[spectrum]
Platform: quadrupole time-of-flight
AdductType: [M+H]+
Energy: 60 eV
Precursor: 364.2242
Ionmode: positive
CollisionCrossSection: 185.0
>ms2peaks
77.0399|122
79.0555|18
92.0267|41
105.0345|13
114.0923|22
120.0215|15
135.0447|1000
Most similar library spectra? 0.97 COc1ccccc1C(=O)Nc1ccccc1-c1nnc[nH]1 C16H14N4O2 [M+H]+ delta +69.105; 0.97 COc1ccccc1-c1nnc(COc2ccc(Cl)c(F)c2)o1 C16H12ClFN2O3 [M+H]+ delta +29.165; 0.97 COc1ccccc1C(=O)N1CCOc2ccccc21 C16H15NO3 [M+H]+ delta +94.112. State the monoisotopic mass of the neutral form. 363.2158. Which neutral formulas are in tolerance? C19H29N3O4 (+3.1 ppm), C14H27F2N7O2 (-6.9 ppm), C24H29NO2 (-8.0 ppm); 30 CHNOPSFCl formulas within 10 ppm. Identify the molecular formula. C19H29N3O4. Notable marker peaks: 135.0447 = methylenedioxybenzyl or methoxybenzoyl, 77.0399 = phenyl. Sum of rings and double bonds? 7. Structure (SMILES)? COc1ccccc1C(=O)NC(C(=O)NCC1CN(C)CCO1)C(C)C.
